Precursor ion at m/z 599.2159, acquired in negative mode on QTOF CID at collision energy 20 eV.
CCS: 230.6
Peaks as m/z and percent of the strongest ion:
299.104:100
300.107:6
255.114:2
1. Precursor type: [2M-H]-
2. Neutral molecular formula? C16H16N2O4
3. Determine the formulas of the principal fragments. 299.104 C16H15N2O4-
4. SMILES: c1ccnc2ccc(C(=O)N3CCOCC3CC(=O)O)cc12
